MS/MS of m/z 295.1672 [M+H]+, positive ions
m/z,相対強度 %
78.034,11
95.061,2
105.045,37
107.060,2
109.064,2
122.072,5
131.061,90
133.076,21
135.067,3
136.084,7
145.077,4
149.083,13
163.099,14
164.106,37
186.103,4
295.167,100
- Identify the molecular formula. C16H18N6
- Identify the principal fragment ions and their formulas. 164.106 C8H12N4+, 163.099 C8H11N4+, 133.076 C8H9N2+, 131.061 C8H7N2+, 105.045 C6H5N2+
- Putative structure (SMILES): c1ccn2cc(CN3CCn4c(nnc4C4CC4)C3)nc2c1
- Which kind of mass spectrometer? Bruker timsTOF Pro 2
- CE: stepped 20/40/60 eV
- Collision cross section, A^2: 163.2
